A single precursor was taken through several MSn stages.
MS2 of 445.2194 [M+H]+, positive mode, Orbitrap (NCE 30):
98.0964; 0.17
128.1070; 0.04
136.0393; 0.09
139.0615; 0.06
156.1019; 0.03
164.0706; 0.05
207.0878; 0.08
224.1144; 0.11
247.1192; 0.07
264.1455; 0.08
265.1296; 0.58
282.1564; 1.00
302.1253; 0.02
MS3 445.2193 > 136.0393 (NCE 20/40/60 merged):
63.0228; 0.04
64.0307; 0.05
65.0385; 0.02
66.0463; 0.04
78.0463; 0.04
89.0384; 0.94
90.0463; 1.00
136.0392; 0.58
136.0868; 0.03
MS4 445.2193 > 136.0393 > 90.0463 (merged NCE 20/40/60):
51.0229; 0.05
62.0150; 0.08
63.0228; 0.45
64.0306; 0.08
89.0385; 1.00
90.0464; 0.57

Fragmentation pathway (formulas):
C21H29N6O5+ -(C14H23N5O3)-> C7H6NO2+ -(NO2)-> C7H6+
Question: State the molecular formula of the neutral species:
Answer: C21H28N6O5
Question: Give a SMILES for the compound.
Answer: C(C)C(NC(=O)Nc1cnn(CC(=O)N2CC(C)OC(C)C2)c1)c1cccc([N+](=O)[O-])c1
